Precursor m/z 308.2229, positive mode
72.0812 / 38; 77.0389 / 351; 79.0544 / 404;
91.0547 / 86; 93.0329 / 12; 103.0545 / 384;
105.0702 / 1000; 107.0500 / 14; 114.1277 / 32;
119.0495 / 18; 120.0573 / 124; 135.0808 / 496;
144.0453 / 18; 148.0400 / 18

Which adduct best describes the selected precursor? [M+H]+. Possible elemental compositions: C18H29NO3 (+2.9 ppm), C16H26FN5 (-5.2 ppm), C13H30ClN5O (+5.6 ppm); 10 CHNOPSFCl formulas within 10 ppm. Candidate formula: C18H29NO3. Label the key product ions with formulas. 135.0808 C9H11O+, 105.0702 C8H9+, 103.0545 C8H7+, 79.0544 C6H7+, 77.0389 C6H5+. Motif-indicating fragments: 91.0547 = benzyl/tropylium, 77.0389 = phenyl. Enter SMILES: CCC(NC(=O)CC(C)c1ccccc1OC)C(O)C(C)C. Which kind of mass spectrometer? Bruker timsTOF Pro 2. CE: 60 eV. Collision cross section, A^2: 171.7.
